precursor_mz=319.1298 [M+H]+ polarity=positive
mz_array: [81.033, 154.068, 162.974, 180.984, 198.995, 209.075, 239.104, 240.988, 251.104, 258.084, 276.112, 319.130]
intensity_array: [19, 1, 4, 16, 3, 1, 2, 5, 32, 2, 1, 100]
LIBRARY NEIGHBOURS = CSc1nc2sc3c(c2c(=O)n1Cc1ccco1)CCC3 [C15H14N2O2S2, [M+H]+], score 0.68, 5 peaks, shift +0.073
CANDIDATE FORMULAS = C17H22N2S2 (+0.3 ppm), C17H14N6O (-1.2 ppm), C15H23ClO5 (-2.8 ppm); 28 CHNOPSFCl formulas within 5 ppm
FORMULA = C17H14N6O
FRAGMENTS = 251.104 C13H11N6+, 81.033 C5H5O+
GROUPS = aniline nitrogen; benzene ring; furan; pyrimidine
SMILES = c1cnc2nc(NCc3ccco3)nc(Nc3ccccc3)c2n1
INSTRUMENT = Orbitrap ID-X
COLLISION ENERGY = NCE 20
